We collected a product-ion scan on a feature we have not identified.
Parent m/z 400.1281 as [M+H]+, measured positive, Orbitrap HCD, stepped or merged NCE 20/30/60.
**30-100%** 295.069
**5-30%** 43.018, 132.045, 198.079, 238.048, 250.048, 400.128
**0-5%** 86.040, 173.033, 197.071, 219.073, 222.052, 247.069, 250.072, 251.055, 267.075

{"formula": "C18H17F4N3O3", "groups": "amide, alcohol, primary amine, benzene ring, pyridine, pyrrolidine, trifluoromethyl", "smiles": "NCc1cc(Oc2cccc(C(=O)N3CC(O)C(F)C3)c2)nc(C(F)(F)F)c1"}
